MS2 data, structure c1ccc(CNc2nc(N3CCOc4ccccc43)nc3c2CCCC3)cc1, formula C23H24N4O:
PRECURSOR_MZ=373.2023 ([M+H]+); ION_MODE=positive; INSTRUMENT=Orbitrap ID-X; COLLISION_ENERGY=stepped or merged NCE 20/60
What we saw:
[373.2022, 94] = C23H25N4O+
[345.1712, 2] = C21H21N4O+
[281.1403, 76] = C16H17N4O+
[267.1604, 5] = C16H19N4+
[267.1246, 19] = C15H15N4O+
[265.1452, 49] = C16H17N4+
[254.1168, 2] = C14H14N4O+
[253.1451, 4] = C15H17N4+
[240.1136, 6] = C14H14N3O+
[239.1296, 3] = C14H15N4+
[189.1137, 2] = C10H13N4+
[164.1058, 3] = C8H12N4+
[163.1109, 2]
[163.0977, 2] = C8H11N4+
[149.0948, 30] = C8H11N3+
[148.0870, 8] = C8H10N3+
[91.0542, 100] = C7H7+
[65.0385, 2] = C5H5+
